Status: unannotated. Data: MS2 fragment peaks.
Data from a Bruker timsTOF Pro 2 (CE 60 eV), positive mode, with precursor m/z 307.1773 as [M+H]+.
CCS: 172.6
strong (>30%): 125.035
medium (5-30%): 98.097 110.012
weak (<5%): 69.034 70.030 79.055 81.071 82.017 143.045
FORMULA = C15H22N4O3
RDBE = 7
GROUPS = amide; methoxy; pyrazole
SMILES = COc1cc(C(=O)N2CCCCC(NC(=O)C3CC3)C2)n[nH]1
